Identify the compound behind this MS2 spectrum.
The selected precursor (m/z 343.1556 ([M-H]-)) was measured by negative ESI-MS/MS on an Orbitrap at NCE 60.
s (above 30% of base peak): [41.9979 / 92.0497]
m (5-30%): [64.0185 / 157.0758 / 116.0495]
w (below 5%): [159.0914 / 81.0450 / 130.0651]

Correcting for [M-H]-, the parent compound comes out at 343.1556 + 1.0073 = 344.1629 Da.
Searched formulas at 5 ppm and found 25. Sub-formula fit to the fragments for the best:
C13H24N6O3S -0.5 ppm, 100%
C11H18F2N10O -1.3 ppm, 100%
C21H20N4O -2.4 ppm, 100%
C15H25ClN4O3 +3.9 ppm, 90%
C14H25N4O4P +4.5 ppm, 100%
Coverage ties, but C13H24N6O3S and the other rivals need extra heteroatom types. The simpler C21H20N4O is right (-2.4 ppm; RDBE 14).
Peak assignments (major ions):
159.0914 C10H11N2-, loss of C11H8N2O
157.0758 C10H9N2-, loss of C11H10N2O
116.0495 C8H6N-, loss of C13H13N3O
81.0450 C4H5N2-, loss of C17H14N2O
64.0185 C4H2N-, loss of C17H17N3O
41.9979 CNO-, loss of C20H19N3; cyanate
Annotated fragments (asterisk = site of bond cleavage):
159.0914 *NCCc1c[nH]c2ccccc12
157.0758 *c1c(C)cnn1-c1ccccc1
116.0495 *c1c[nH]c2ccccc12
81.0450 *c1c(C)cnn1*
Matched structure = N-[2-(1H-indol-3-yl)ethyl]-4-methyl-1-phenyl-1H-pyrazole-5-carboxamide, C21H20N4O, Cc1cnn(-c2ccccc2)c1C(=O)NCCc1c[nH]c2ccccc12
